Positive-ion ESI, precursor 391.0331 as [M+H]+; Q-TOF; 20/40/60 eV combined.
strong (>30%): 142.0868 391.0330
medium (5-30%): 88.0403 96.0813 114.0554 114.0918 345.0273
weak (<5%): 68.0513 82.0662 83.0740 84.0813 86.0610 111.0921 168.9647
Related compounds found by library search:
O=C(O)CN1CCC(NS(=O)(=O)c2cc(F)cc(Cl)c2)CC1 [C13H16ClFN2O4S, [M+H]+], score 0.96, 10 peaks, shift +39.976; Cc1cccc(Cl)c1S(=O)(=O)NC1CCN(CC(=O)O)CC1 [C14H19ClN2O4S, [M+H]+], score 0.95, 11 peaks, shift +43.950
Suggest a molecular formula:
C14H19BrN2O4S
State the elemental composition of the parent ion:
C14H20BrN2O4S+
Determine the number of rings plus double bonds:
6
Structure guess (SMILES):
Cc1cc(Br)cc(S(=O)(=O)NC2CCN(CC(=O)O)CC2)c1
